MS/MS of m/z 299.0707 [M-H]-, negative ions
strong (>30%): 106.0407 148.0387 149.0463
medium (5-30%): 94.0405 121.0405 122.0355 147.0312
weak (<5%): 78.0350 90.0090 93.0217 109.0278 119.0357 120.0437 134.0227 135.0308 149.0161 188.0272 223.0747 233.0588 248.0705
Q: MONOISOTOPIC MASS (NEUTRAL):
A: 300.0778
Q: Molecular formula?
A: C15H13ClN4O
Q: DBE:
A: 11
Q: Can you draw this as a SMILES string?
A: Cc1noc2ncnc(NC3CCc4c(Cl)cccc43)c12
Q: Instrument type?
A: Bruker timsTOF Pro 2
Q: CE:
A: 40 eV
Q: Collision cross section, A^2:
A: 168.9
